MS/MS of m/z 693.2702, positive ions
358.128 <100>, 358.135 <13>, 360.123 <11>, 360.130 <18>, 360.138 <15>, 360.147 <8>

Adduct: [2M+Na]+
Neutral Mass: 335.1401
Formula: C17H22ClN3O2
Rdbe: 8
Instrument: Bruker timsTOF Pro 2
Collision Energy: 20 eV
Ccs: 265.9
